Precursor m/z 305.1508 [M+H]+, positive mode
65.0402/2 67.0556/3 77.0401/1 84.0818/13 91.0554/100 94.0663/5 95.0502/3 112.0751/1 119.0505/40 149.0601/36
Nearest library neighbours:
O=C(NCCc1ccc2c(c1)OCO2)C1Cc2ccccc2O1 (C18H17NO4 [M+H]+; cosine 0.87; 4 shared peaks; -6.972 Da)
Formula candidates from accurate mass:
C9H17F5N6 (+0.1 ppm), C16H26ClFS (+2.5 ppm), C16H20N2O4 (+4.0 ppm), C12H22FN4O2P (-9.6 ppm); 31 CHNOPSFCl formulas within 10 ppm
What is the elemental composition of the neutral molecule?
C16H20N2O4
What's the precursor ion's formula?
C16H21N2O4+
Annotated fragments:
149.0601 C9H9O2+, 119.0505 C8H7O+, 94.0663 C6H8N+, 91.0554 C7H7+, 84.0818 C5H10N+
Connectivity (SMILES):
O=C1CCCCC(C(=O)NCCc2ccc3c(c2)OCO3)N1
Which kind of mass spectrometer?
Bruker timsTOF Pro 2
Which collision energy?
60 eV
CCS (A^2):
170.7
